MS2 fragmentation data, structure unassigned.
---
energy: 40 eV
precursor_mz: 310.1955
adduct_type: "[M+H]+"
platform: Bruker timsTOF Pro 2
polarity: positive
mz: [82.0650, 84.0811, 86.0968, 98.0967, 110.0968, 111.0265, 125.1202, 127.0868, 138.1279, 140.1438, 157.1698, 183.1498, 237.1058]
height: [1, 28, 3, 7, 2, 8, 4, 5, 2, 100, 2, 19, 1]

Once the [M+H]+ adduct is accounted for, M = 310.1955 - 1.0073 = 309.1882 Da.
16 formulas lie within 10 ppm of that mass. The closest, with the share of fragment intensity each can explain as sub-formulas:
C13H28FN3O2S -1.3 ppm, 94%
C16H27N3OS +2.4 ppm, 99%
C13H25F2N3O3 +5.9 ppm, 95%
C9H24FN9S +7.4 ppm, 85%
C16H24FN3O2 +9.6 ppm, 94%
Fragment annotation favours C16H27N3OS, with a +2.4 ppm error and RDBE of 5.
Product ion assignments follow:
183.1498 C10H19N2O+, loss of C6H9NS
140.1438 C9H18N+, loss of C7H10N2OS
111.0265 C6H7S+, loss of C10H21N3O
98.0967 C6H12N+, loss of C10H16N2OS
84.0811 C5H10N+, loss of C11H18N2OS; tetrahydropyridinium (piperidine type)
The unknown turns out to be 1-[1-(2-methylpropyl)piperidin-4-yl]-3-[2-(thiophen-3-yl)ethyl]urea; its formula is C16H27N3OS and its SMILES is CC(C)CN1CCC(NC(=O)NCCc2ccsc2)CC1.
